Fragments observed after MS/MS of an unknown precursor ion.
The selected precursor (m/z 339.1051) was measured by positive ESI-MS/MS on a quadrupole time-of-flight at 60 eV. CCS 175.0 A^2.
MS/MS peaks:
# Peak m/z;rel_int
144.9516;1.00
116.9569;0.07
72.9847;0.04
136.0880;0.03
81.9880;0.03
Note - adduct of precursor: [M+H]+. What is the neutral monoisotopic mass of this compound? 338.0968. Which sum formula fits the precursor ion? C15H20ClN4OS+. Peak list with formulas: 144.9516 C5H2ClOS+; 116.9569 C4H2ClS+. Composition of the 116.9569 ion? C4H2ClS+. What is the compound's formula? C15H19ClN4OS. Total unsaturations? 8. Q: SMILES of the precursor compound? CC(C)n1cnnc1C1CCCN(C(=O)c2sccc2Cl)C1.
